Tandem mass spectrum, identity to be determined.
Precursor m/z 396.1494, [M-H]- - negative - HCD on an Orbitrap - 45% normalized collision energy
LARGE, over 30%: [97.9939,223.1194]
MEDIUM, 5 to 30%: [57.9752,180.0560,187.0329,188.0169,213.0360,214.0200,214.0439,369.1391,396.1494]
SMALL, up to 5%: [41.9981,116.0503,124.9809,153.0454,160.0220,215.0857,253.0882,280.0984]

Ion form [M-H]-; neutral M computed as 396.1494 + 1.0073 = 397.1567.
Mass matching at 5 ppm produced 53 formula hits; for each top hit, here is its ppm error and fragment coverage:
C15H24ClN9S +0.7 ppm, 95%
C20H23N5O2S -1.4 ppm, 100%
C13H26ClFN7O2P +2.2 ppm, 87%
C12H22ClF2N9O2 +3.5 ppm, 89%
C11H22F2N9O3P +3.9 ppm, 90%
Note: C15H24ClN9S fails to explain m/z 41.9981, but C20H23N5O2S accounts for it as CNO-.
Top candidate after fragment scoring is C20H23N5O2S at -1.4 ppm with RDBE 12.
Fragment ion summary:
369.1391 C19H21N4O2S-, loss of hydrogen cyanide (CHN)
214.0439 C11H8N3S-, loss of C9H14N2O2
187.0329 C10H7N2S-, loss of C10H15N3O2
97.9939 C3H2N2S-, loss of C17H20N3O2
Fragmentation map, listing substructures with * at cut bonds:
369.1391 *c1ccc(Cc2cnc(NC(=O)C3CCN(C(=O)N(C)C)CC3)s2)cc1
214.0439 *Nc1ncc(Cc2ccc(C#N)cc2)s1
187.0329 *Nc1ncc(Cc2ccc(*)cc2)s1
97.9939 *Nc1ncc(*)s1
Confirmed: CN(C)C(=O)N1CCC(C(=O)Nc2ncc(Cc3ccc(C#N)cc3)s2)CC1 (C20H23N5O2S).
